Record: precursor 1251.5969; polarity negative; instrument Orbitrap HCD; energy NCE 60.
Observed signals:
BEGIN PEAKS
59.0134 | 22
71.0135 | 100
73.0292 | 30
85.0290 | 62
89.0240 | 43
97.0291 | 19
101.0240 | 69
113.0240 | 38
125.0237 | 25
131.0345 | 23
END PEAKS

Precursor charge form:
[M+HCOO]-
Top-ranked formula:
C58H94O26
Present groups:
alcohol, glycoside, steroid-type tetracycle
Canonical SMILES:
CC(C)=CC1CC(C)(O)C2C3CCC4C5(C)CCC(OC6OCC(O)C(OC7OC(COC8OC(CO)C(O)C(O)C8O)C(O)C(O)C7OC7OCC(O)C(O)C7O)C6OC6OC(C)C(O)C(O)C6O)C(C)(C)C5CCC4(C)C34COC2(C4)O1
Record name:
Jujuboside A
Which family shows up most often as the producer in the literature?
Rhamnaceae
